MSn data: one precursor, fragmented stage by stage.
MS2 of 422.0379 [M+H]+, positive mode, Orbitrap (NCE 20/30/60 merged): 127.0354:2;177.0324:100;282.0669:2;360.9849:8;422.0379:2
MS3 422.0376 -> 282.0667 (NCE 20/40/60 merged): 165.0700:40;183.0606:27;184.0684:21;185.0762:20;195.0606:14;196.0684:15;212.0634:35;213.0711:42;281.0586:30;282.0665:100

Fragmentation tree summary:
C17H17BrF4NO2+ -(C2H7BrNO)-> C15H10F4O+
Q: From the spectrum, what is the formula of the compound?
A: C17H16BrF4NO2
Q: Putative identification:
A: USP25/28 inhibitor AZ1
Q: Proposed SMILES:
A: OCCNCc1cc(Br)ccc1OCc1ccc(F)c(C(F)(F)F)c1
